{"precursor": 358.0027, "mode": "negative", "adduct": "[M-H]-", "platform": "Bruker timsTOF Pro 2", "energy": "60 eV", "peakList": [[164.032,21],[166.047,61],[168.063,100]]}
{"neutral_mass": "359.0098", "candidate_formulas": "C14H11F2NO4S2 (+0.6 ppm), C17H2F5N3O (-5.1 ppm), C11H6F5NO7 (+9.8 ppm); 131 CHNOPSFCl formulas within 10 ppm", "formula": "C14H11F2NO4S2", "fragments": "168.063 C9H8F2N-, 166.047 C9H6F2N-", "smiles": "O=C(O)c1csc(S(=O)(=O)N2CCCc3c(F)cc(F)cc32)c1"}
